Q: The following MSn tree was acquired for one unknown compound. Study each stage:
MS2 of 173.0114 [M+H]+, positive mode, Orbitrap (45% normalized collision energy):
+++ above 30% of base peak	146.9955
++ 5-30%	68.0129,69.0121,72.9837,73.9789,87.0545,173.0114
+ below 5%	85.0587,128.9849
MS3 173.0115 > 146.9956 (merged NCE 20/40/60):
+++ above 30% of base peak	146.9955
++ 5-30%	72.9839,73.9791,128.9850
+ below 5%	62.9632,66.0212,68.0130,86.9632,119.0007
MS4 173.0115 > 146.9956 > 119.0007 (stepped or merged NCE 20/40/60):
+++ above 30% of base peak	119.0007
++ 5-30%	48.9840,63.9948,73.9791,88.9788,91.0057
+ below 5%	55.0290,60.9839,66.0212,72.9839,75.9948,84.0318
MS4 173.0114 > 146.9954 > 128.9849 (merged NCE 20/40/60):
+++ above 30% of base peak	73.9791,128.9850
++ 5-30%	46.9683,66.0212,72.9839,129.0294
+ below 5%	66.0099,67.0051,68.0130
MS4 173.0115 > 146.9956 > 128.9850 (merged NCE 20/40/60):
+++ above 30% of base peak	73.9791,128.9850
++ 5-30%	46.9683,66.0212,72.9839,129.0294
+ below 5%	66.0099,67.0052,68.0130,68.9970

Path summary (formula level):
C6H6ClN2O2+ -(C2H2)-> C4H4ClN2O2+ -(CO)-> C3H4ClN2O+
C6H6ClN2O2+ -(C2H2)-> C4H4ClN2O2+ -(H2O)-> C4H2ClN2O+
C6H6ClN2O2+ -(C2H2)-> C4H4ClN2O2+ -(H2O)-> C4H2ClN2O+
FORMULA	C6H5ClN2O2
CLASS	Organic oxygen compounds > Organooxygen compounds > Ethers
SMILES	Clc1cc2c(nn1)OCCO2
NAME	3-Chloro-6,7-dihydro-[1,4]dioxino[2,3-c]pyridazine
